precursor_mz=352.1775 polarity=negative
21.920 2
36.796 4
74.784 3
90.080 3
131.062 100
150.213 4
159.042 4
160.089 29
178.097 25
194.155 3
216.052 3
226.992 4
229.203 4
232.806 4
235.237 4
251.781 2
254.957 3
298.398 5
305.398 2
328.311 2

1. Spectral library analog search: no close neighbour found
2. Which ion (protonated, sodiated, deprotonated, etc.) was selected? [M-H]-
3. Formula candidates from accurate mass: C19H23N5O2 (-1.1 ppm), C18H27NO6 (+2.7 ppm), C15H31NO6S (-6.9 ppm); 32 CHNOPSFCl formulas within 10 ppm
4. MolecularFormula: C19H23N5O2
5. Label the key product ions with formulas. 178.097 C9H12N3O-, 160.089 C9H10N3-, 131.062 C8H7N2-
6. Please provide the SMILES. Cc1ccc2[nH]c(CNC(=O)C3CCCOC3c3ccnn3C)nc2c1
7. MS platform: Bruker timsTOF Pro 2
8. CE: 40 eV
9. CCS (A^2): 198.8
